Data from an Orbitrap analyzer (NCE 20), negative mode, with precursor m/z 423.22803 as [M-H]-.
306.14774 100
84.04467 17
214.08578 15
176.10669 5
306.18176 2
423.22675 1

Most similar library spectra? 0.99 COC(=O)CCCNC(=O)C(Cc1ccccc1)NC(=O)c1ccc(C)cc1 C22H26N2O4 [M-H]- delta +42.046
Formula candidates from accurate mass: C19H33N6O3P (+0.3 ppm), C13H32F4N8OS (-0.7 ppm), C25H32N2O4 (-2.1 ppm), C14H33F4N6O2P (+3.4 ppm); 41 CHNOPSFCl formulas within 5 ppm
What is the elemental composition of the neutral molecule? C25H32N2O4
Formula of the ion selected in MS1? C25H31N2O4-
Structural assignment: COC(=O)CCCNC(=O)C(Cc1ccccc1)NC(=O)c1ccc(C(C)(C)C)cc1
